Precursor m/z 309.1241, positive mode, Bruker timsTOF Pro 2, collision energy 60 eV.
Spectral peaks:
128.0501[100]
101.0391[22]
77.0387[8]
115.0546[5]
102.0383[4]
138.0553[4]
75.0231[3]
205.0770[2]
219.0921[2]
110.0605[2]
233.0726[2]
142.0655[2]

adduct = [M+H]+
formula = C18H16N2O3
smiles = COc1ccc(NC(=O)c2nccc3ccccc23)c(OC)c1
